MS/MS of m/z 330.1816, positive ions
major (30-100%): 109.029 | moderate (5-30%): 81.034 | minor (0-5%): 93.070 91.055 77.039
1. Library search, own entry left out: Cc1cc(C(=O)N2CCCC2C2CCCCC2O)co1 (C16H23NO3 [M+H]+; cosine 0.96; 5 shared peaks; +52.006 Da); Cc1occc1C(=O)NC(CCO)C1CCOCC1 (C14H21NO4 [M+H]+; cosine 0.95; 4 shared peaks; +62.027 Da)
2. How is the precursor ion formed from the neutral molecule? [M+H]+
3. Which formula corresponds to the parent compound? C18H23N3O3
4. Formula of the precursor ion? C18H24N3O3+
5. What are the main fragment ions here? 109.029 C6H5O2+, 81.034 C5H5O+
6. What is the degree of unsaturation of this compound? 9
7. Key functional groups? amide; pyrrolidine; furan
8. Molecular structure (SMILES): Cc1ccoc1C(=O)N1CC2CCCC2(c2nc(C(C)C)no2)C1
9. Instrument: Bruker timsTOF Pro 2
10. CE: 60 eV
11. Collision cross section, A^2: 175.0
